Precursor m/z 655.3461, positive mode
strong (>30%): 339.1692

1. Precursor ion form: [2M+Na]+
2. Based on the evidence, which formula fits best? C18H24N2O3
3. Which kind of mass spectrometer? Bruker timsTOF Pro 2
4. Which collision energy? 20 eV
5. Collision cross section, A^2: 269.0
